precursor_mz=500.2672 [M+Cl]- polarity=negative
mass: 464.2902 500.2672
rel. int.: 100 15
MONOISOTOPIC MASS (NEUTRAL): 465.2991. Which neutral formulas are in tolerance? C21H44FN5OS2 (+1.4 ppm), C28H39N3O3 (-2.9 ppm), C20H40FN5O6 (+3.3 ppm); 33 CHNOPSFCl formulas within 5 ppm. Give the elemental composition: C28H39N3O3. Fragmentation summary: 464.2902 C28H38N3O3-. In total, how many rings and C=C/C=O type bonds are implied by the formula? 11. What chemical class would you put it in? Phenylpiperidines. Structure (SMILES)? CC(C)C(CN1CCC(C)(c2cccc(O)c2)C(C)C1)NC(=O)C1Cc2ccc(O)cc2CN1. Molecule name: JDTic. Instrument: Orbitrap ID-X. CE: 15% (normalized).
